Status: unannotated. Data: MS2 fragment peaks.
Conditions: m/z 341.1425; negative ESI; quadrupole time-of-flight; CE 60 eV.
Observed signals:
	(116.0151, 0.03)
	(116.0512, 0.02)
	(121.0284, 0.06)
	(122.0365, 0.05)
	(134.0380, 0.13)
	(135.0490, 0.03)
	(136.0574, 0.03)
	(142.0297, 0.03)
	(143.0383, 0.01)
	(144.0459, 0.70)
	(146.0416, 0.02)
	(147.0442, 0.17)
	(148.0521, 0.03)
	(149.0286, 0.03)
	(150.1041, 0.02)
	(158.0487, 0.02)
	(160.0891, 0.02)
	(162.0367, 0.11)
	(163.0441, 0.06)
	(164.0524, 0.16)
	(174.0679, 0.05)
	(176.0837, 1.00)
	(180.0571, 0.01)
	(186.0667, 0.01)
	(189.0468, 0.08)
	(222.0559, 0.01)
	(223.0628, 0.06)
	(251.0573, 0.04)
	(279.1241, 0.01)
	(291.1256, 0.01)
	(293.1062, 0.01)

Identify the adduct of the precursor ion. [M-H]-
Annotate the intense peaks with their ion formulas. 223.0628 C12H7N4O-; 189.0468 C10H6FN2O-; 164.0524 C9H7FNO-; 162.0367 C9H5FNO-; 144.0459 C9H6NO-
Give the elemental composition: C18H19FN4O2
Groups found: amide; lactam; benzene ring; pyrazole; aryl fluoride
Which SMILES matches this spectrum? O=C1CCc2cc(C(=O)Nc3cc(C4CCCC4)[nH]n3)c(F)cc2N1
What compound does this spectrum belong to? N-(5-cyclopentyl-1H-pyrazol-3-yl)-7-fluoro-2-oxo-1,2,3,4-tetrahydroquinoline-6-carboxamide
